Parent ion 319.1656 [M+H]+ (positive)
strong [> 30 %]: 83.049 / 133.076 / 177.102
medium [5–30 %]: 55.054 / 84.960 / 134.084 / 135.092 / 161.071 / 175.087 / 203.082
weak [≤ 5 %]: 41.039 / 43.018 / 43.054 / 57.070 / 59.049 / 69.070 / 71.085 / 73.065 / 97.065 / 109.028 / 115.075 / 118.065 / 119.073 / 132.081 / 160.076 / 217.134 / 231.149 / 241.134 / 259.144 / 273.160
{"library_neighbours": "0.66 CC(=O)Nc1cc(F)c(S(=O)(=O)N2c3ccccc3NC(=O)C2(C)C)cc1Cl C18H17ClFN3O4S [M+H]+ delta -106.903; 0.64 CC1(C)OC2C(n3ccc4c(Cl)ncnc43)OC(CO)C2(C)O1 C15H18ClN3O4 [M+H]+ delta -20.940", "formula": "C17H22N2O4", "precursor_ion": "C17H23N2O4+", "class": "Organoheterocyclic compounds > Indoles and derivatives", "groups": "carboxylic acid, amide, benzene ring", "smiles": "CC(=O)N1CCc2cc(NC(=O)CC(C)(C)CC(=O)O)ccc21", "instrument": "Orbitrap ID-X", "collision_energy": "NCE 60"}
